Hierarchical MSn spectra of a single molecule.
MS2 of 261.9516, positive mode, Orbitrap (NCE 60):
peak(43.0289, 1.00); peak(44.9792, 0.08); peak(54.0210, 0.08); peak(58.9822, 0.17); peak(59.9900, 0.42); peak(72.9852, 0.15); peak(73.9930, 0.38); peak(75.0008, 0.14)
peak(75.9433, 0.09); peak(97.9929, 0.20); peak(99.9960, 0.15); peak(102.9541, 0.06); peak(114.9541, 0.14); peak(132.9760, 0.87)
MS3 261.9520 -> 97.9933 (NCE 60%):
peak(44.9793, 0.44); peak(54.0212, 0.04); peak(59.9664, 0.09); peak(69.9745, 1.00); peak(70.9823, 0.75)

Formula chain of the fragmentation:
C5H4N5O2S3+ -(C2H2N3O2S2)-> C3H2N2S+
Adduct: [M+H]+
Formula: C5H3N5O2S3
Smiles: Nc1nnc(Sc2ncc([N+](=O)[O-])s2)s1
